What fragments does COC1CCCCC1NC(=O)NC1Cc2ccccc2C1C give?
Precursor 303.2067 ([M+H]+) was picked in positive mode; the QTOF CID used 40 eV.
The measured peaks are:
|Ion m/z|Intensity|annotation|
|-----|-----|-----|
|79.054|12|C6H7+|
|81.070|94|C6H9+|
|91.055|6|C7H7+|
|98.097|100|C6H12N+|
|113.097|9|C7H13O+|
|129.071|2|C10H9+|
|130.123|12|C7H16NO+|
|131.086|32|C10H11+|
